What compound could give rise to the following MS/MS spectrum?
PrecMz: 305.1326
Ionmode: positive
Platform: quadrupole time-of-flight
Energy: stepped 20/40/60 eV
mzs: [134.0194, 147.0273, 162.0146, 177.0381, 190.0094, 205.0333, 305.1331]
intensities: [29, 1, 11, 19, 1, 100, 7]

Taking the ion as [M+H]+, the neutral mass is 305.1326 - 1.0073 = 304.1253 Da.
Formula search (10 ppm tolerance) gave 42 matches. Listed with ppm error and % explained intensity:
C8H22ClFN6OS +1.6 ppm, 74%
C14H14F2N6 +1.7 ppm, 62%
C7H22FN6O2PS +2.2 ppm, 93%
C10H19F3N2O5 +2.4 ppm, 82%
C16H20N2O2S +2.5 ppm, 100%
Consensus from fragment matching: C16H20N2O2S (+2.5 ppm error, RDBE 8).
Main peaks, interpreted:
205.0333 C11H9O2S+, loss of C5H12N2
177.0381 C10H9OS+, loss of C6H12N2O
162.0146 C9H6OS+, loss of C7H15N2O
134.0194 C8H6S+, loss of C8H15N2O2
Fragment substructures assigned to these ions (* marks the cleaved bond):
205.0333 *C(=O)c1sc2ccc(OC)cc2c1C
177.0381 *c1sc2ccc(OC)cc2c1C
Identified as COc1ccc2sc(C(=O)N3CCC(N)CC3)c(C)c2c1 (molecular formula C16H20N2O2S).
